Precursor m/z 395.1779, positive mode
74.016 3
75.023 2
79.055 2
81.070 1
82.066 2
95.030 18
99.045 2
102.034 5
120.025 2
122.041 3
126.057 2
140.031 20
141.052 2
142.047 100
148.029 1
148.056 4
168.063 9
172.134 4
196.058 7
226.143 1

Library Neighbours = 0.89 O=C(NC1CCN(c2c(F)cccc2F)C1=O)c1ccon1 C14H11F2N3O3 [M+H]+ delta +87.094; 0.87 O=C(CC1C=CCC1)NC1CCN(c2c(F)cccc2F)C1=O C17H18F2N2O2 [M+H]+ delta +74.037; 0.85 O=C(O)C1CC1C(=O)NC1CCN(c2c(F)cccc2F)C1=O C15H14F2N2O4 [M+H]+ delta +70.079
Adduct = [M+H]+
Neutral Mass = 394.1704
Formula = C20H24F2N2O4
Precursor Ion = C20H25F2N2O4+
Groups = amide, lactam, benzene ring, aryl fluoride
Smiles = O=C(C1CC(=O)N(c2c(F)cccc2F)C1)N1CCOCC2(CCOCC2)C1
Name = 1-(2,6-difluorophenyl)-4-{3,8-dioxa-11-azaspiro[5.6]dodecane-11-carbonyl}pyrrolidin-2-one
Instrument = Bruker timsTOF Pro 2
Collision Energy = 60 eV
Ccs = 190.1
